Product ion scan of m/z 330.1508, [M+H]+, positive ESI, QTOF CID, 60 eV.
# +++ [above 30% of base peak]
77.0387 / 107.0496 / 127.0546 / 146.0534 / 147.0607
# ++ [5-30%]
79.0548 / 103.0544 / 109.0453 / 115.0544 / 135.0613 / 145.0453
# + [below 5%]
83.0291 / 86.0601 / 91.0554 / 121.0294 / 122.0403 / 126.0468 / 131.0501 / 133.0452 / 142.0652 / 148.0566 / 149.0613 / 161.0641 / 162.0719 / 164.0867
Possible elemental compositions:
C16H21F2NO4 (-1.0 ppm), C19H20FNO3 (+2.4 ppm), C11H19N7O5 (-3.8 ppm), C9H24N5O6P (-8.8 ppm); 45 CHNOPSFCl formulas within 10 ppm
Which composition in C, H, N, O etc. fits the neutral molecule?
C19H20FNO3
Key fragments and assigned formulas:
147.0607 C10H8F+; 146.0534 C10H7F+; 145.0453 C10H6F+; 127.0546 C10H7+; 109.0453 C7H6F+; 107.0496 C7H7O+; 79.0548 C6H7+; 77.0387 C6H5+
List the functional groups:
amide; alcohol; benzene ring; pyrrolidine; aryl fluoride
Structure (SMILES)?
C(CC(=O)N1CC(O)CC1c1ccc(F)cc1)Oc1ccccc1
